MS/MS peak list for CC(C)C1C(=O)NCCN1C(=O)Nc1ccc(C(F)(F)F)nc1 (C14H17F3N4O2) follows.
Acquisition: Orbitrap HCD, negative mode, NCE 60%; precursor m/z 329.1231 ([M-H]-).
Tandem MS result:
above 30% of base peak: 41.9981 [CNO-], 187.0117
5-30%: 112.0765 [C6H10NO-], 139.0879, 141.0266 [C6H3F2N2-], 141.1025 [C7H13N2O-], 161.0326 [C6H4F3N2-], 167.0056 [C7HF2N2O-], 270.0491 [C11H7F3N3O2-]
